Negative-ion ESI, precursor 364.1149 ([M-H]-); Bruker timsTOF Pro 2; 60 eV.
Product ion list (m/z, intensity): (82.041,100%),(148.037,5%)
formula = C17H20FN3O3S
precursor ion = C17H19FN3O3S-
fragments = 82.041 C3H4N3-
smiles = CC(CC(=O)Nc1ccnn1C1CCS(=O)(=O)C1)c1ccc(F)cc1
